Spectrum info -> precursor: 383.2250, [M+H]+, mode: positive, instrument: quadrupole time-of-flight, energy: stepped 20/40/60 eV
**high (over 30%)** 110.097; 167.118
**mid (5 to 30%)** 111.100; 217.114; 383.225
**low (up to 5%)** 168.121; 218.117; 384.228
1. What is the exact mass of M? 382.2169
2. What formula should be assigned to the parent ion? C22H28FN4O+
3. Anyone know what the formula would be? C22H27FN4O
4. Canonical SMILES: C1CN2CCCC2(C(=O)N2CC(C)(C)C2c2nccn2-c2ccc(F)cc2)C1
5. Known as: 7a-{2-[1-(4-fluorophenyl)-1H-imidazol-2-yl]-3,3-dimethylazetidine-1-carbonyl}-hexahydro-1H-pyrrolizine
